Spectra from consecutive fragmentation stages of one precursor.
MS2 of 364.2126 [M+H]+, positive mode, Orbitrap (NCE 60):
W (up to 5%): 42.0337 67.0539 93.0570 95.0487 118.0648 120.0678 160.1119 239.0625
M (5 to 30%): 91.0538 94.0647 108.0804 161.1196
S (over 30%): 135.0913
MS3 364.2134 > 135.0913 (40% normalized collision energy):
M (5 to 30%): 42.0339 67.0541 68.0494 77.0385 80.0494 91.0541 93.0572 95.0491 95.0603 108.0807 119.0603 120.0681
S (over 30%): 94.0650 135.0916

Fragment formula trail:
C21H26N5O+ -(C13H15N3O)-> C8H11N2+
Give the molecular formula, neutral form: C21H25N5O. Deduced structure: CCc1c(C(=O)NC2CCCc3nn(C)cc32)cnn1Cc1ccccc1.
